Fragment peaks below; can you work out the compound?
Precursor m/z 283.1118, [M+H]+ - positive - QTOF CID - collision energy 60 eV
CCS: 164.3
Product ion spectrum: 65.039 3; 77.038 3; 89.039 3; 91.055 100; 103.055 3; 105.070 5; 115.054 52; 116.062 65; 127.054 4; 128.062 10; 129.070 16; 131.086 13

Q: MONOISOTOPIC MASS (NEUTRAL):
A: 282.1038
Q: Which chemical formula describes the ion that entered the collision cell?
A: C13H19N2O3S+
Q: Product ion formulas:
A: 131.086 C10H11+, 129.070 C10H9+, 128.062 C10H8+, 127.054 C10H7+, 116.062 C9H8+, 115.054 C9H7+, 105.070 C8H9+, 91.055 C7H7+
Q: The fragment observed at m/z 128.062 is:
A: C10H8+
Q: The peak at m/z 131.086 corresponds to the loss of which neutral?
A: C3H8N2O3S
Q: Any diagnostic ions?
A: 77.038 = phenyl
Q: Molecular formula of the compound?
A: C13H18N2O3S
Q: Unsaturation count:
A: 6
Q: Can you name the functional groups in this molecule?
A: amide; sulfonamide; benzene ring
Q: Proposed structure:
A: Cc1cccc(C2(C(=O)NCCS(N)(=O)=O)CC2)c1
